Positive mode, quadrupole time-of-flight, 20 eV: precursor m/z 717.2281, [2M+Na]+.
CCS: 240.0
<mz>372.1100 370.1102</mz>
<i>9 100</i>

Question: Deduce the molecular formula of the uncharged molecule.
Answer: C18H21NO4S
